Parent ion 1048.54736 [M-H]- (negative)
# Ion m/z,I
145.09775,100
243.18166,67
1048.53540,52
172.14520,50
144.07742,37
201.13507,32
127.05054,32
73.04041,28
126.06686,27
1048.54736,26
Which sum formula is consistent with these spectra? C46H75N13O15. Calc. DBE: 16. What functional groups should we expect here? carboxylic acid, amide, alcohol, primary amine, benzene ring. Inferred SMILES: CC(=O)NCC(=O)NC(C)C(=O)NC(CCC(N)=O)C(=O)NC(Cc1ccccc1)C(=O)NC(CO)C(=O)NC(CCCCN)C(=O)NC(C(=O)NC(C)C(=O)NC(C)C(=O)NC(CCCCN)C(=O)O)C(C)O. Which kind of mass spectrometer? Orbitrap ID-X. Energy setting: stepped or merged NCE 20/30/60.
